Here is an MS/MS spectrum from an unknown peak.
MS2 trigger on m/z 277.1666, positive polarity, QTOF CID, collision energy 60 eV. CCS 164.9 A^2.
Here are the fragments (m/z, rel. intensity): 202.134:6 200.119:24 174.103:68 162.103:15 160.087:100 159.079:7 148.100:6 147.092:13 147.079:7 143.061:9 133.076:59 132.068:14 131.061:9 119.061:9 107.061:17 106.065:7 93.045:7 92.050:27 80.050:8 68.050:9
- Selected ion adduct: [M+H]+
- Molecular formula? C14H20N4O2
- Proposed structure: COC1CC(C(N)=O)N(c2cc(C)nc(C3CC3)n2)C1
- Identified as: (2S,4S)-1-(2-cyclopropyl-6-methylpyrimidin-4-yl)-4-methoxypyrrolidine-2-carboxamide
